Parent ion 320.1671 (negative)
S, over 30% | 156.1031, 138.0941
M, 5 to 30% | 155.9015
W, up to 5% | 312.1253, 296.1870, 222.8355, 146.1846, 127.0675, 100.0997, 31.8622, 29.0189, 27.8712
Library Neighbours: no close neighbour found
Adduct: [M-H]-
Formula: C18H24FNO3
Fragments: 156.1031 C8H14NO2-
Smiles: CC(CC(=O)N1CCCCC1CCC(=O)O)c1cccc(F)c1
Instrument: Bruker timsTOF Pro 2
Collision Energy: 40 eV
Ccs: 187.2
